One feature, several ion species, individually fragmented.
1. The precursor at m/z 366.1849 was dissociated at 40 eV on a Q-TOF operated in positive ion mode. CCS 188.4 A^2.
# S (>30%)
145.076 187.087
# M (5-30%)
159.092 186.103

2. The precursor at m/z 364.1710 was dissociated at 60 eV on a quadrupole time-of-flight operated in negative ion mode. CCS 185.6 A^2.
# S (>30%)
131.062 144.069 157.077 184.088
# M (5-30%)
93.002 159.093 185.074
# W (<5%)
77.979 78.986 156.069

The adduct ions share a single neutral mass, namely 365.1776 from 366.1849 as [M+H]+, 365.1783 from 364.1710 as [M-H]-.
{"formula": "C18H27N3O3S", "fragments": "from the [M-H]- precursor, 184.088 C11H10N3-, 157.077 C10H9N2-, 144.069 C9H8N2-, 131.062 C8H7N2-, 93.002 C2H5O2S-", "smiles": "Cc1cccc2[nH]c(CCC(=O)NC(CC(C)C)CS(C)(=O)=O)nc12"}
